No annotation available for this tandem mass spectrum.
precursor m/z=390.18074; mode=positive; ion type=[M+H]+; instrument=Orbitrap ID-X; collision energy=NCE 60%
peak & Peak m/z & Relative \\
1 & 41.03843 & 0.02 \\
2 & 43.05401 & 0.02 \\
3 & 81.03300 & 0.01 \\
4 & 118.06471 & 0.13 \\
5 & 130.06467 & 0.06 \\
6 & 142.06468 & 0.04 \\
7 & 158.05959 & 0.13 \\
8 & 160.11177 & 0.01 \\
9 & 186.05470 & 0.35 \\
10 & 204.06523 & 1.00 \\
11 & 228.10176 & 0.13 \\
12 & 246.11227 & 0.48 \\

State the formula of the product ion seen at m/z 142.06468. C10H8N+. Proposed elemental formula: C23H23N3O3. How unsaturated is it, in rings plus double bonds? 14. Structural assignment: CCCn1cc(-c2nc(-c3ccccc3OCC)no2)c(=O)c2cc(C)ccc21.
